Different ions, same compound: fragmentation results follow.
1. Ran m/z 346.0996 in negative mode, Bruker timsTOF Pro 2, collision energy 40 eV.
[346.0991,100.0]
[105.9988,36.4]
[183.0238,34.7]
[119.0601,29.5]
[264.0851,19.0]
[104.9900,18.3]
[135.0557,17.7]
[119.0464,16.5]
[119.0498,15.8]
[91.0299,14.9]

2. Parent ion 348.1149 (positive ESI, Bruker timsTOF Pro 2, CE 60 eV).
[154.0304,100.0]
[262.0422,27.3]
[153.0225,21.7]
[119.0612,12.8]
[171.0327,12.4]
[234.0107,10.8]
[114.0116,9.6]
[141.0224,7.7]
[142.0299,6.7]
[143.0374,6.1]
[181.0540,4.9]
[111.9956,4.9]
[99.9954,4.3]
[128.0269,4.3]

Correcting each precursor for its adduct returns 347.1069 from 346.0996 as [M-H]-; 347.1076 from 348.1149 as [M+H]+.
1. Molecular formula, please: C14H22ClN3O3S
2. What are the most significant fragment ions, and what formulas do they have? from the [M-H]- precursor, 183.0238 C7H7N2O2S-; 105.9988 C2H4NO2S-; 104.9900 C2H3NO2S-; 91.0299 C5H3N2-
3. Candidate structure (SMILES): CCNc1ncc(S(=O)(=O)N(C)CC2CCCOC2)cc1Cl
